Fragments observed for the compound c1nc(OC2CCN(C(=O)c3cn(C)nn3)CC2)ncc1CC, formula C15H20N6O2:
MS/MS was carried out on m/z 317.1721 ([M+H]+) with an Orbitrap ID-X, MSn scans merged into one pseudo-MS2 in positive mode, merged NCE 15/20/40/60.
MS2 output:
mass=42.034 | height=0.89
mass=54.034 | height=0.04
mass=55.042 | height=0.04
mass=67.054 | height=0.06
mass=69.070 | height=0.04
mass=82.065 | height=0.32
mass=84.044 | height=0.88
mass=91.054 | height=0.04
mass=94.065 | height=0.04
mass=96.081 | height=0.04
mass=109.076 | height=0.04
mass=110.035 | height=0.23
mass=122.096 | height=0.06
mass=125.071 | height=0.30
mass=128.045 | height=0.24
mass=137.107 | height=0.12
mass=139.061 | height=0.19
mass=191.093 | height=0.06
mass=193.108 | height=1.00
mass=317.172 | height=0.13
